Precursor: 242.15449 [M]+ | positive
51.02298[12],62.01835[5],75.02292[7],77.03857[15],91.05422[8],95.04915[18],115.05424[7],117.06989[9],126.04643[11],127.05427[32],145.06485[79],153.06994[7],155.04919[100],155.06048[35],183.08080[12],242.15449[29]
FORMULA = C16H20NO+
FRAGMENTS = 183.08080 C13H11O+; 155.04919 C11H7O+; 153.06994 C12H9+; 127.05427 C10H7+; 126.04643 C10H6+; 77.03857 C6H5+
DIAGNOSTIC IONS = 77.03857 = phenyl
SMILES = C[N+](C)(C)CCC(=O)c1ccc2ccccc2c1
NAME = beta-NETA
INSTRUMENT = Orbitrap ID-X, MSn scans merged into one pseudo-MS2
COLLISION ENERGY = stepped or merged NCE 20/40/45/60
